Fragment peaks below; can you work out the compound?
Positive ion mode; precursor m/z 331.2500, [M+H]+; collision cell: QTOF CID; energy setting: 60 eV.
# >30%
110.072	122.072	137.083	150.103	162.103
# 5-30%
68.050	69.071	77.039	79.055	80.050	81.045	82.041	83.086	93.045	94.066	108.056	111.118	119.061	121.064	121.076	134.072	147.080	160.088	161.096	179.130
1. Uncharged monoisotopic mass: 330.2420
2. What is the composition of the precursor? C19H31N4O+
3. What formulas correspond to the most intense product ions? 162.103 C9H12N3+; 150.103 C8H12N3+; 137.083 C6H9N4+; 134.072 C7H8N3+; 122.072 C6H8N3+; 110.072 C5H8N3+; 94.066 C6H8N+; 93.045 C5H5N2+
4. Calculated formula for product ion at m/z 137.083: C6H9N4+
5. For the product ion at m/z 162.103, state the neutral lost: C10H19NO
6. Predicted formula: C19H30N4O
7. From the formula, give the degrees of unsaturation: 7
8. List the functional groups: amide
9. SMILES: CC1(C)CCCCC1CC(=O)NCc1nnc(C2CC2)n1C1CC1
